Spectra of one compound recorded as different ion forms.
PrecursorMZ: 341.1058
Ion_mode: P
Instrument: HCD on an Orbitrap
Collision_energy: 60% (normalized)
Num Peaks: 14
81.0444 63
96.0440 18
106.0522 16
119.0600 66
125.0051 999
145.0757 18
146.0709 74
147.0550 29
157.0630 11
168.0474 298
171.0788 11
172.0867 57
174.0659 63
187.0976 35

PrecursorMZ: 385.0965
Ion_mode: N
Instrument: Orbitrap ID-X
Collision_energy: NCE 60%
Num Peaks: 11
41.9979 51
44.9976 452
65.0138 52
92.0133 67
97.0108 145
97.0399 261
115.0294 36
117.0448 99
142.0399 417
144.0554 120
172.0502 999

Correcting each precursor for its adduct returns 340.0985 from 341.1058 as [M+H]+; 340.0983 from 385.0965 as [M+HCOO]-.
Suggest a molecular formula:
C17H16N4O2S
Which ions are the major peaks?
from the [M+HCOO]- precursor, 172.0502 C9H6N3O-; 144.0554 C8H6N3-; 142.0399 C8H4N3-; 117.0448 C7H5N2-; 97.0108 C5H5S-
Best-matching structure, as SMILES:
Cc1csc(C(=O)NCCn2ccn3nc(-c4ccco4)cc23)c1
